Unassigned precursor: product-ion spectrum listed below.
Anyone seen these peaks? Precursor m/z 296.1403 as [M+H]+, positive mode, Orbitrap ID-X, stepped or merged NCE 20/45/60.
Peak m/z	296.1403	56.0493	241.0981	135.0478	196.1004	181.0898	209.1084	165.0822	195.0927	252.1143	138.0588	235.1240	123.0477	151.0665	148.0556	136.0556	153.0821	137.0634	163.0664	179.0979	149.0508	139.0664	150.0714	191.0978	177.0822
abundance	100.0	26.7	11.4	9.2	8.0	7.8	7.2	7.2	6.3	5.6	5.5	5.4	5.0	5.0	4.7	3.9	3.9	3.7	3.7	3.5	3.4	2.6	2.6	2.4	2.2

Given [M+H]+, one obtains M = 296.1403 - 1.0073 = 295.1330 Da.
Filtering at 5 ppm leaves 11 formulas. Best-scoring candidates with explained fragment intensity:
C14H18FN3O3 -0.7 ppm, 100%
C15H22NO3P -2.4 ppm, 42%
C8H19FN7O2P +2.8 ppm, 74%
Fragment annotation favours C14H18FN3O3, with a -0.7 ppm error and RDBE of 7.
Product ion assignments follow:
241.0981 C11H14FN2O3+, loss of C3H5N
209.1084 C11H14FN2O+, loss of C3H5NO2
196.1004 C10H13FN2O+, loss of C4H6NO2
181.0898 C10H12FNO+, loss of C4H7N2O2
165.0822 C9H10FN2+, loss of C5H9NO3
135.0478 C8H6FN+, loss of C6H13N2O3
56.0493 C3H6N+, loss of C11H13FN2O3
With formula C14H18FN3O3, the structure that explains the spectrum is NCC1CN(c2ccc(N3CCOCC3)c(F)c2)C(=O)O1.
